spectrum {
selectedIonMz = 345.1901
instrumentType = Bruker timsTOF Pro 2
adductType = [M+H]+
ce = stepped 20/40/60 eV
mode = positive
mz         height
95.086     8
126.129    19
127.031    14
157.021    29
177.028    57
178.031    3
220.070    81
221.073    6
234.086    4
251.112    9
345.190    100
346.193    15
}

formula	C16H23F3N4O
smiles	CN1CCN(C(=O)c2ccnn2CC(F)(F)F)C2(CCCCC2)C1
